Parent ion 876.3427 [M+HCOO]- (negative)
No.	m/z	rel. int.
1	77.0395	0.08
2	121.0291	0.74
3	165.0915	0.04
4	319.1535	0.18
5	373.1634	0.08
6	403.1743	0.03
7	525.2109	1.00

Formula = C45H53NO14
Fragments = 525.2109 C29H33O9-, 373.1634 C21H25O6-, 319.1535 C18H23O5-, 165.0915 C10H13O2-, 121.0291 C7H5O2-, 77.0395 C6H5-
Rdbe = 20
Name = Cephalomannine
Smiles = CC=C(C)C(=O)NC(c1ccccc1)C(O)C(=O)OC1CC2(O)C(OC(=O)c3ccccc3)C3C4(OC(C)=O)COC4CC(O)C3(C)C(=O)C(OC(C)=O)C(=C1C)C2(C)C
Reported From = Taxus cuspidata, Taxus baccata, among others
Instrument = Orbitrap ID-X, MSn scans merged into one pseudo-MS2
Collision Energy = merged NCE 15/20/40/60
